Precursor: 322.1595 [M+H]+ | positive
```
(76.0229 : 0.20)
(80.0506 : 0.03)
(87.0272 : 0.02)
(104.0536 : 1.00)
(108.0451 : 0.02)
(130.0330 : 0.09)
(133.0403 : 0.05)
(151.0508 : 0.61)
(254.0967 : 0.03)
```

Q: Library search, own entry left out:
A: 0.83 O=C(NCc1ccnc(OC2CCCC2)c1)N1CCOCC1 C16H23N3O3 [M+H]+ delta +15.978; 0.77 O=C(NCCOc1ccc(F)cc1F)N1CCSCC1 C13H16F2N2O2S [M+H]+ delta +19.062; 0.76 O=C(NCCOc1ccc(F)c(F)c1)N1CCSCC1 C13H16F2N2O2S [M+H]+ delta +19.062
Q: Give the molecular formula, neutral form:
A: C16H23N3O2S
Q: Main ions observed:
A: 151.0508 C7H7N2O2+; 133.0403 C7H5N2O+; 130.0330 C5H8NOS+; 104.0536 C4H10NS+; 76.0229 C2H6NS+
Q: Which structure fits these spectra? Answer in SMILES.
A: C1CN(C(=O)NCc2ccnc(OC3CCCC3)c2)CCS1
Q: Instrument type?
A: Bruker timsTOF Pro 2
Q: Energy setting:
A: 40 eV
Q: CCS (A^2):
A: 181.4
